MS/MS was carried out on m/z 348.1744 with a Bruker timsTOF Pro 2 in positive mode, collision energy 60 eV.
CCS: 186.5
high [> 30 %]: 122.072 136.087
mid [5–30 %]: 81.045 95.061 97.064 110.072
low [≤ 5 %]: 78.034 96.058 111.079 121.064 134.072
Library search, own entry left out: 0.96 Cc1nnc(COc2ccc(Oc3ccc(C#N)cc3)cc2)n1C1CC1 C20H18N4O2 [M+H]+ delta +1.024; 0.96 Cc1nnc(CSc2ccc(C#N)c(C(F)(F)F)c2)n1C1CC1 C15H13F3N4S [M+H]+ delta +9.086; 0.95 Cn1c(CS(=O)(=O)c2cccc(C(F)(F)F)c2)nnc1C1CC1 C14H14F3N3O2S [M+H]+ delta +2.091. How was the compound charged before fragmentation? [M+H]+. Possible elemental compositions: C16H19F2N7 (+0.4 ppm), C18H25N3O2S (+1.1 ppm), C13H20F3N7O (-2.9 ppm), C10H21F4N7O2 (-6.2 ppm), C10H26FN5O5S (+9.4 ppm); 51 CHNOPSFCl formulas within 10 ppm. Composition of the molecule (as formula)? C18H25N3O2S. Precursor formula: C18H26N3O2S+. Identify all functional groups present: sulfone; benzene ring. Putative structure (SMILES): Cc1ccc(C(C)(C)C)cc1S(=O)(=O)Cc1nnc(C)n1C1CC1.
